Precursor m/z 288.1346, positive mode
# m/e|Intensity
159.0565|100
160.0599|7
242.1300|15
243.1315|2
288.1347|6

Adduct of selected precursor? [M+H]+
Which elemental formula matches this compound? C15H17N3O3
Fragmentation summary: 242.1300 C14H16N3O+; 159.0565 C9H7N2O+
Name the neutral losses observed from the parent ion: CH2O2 (formic acid (or H2O + CO)) to 242.1300
Functional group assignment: carboxylic acid, amide, benzene ring, pyrazole
Proposed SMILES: Cn1nc(C(=O)NC(CC2CC2)C(=O)O)c2ccccc21
Which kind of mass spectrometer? Bruker timsTOF Pro 2
Collision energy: 20 eV
Collision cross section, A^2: 165.2
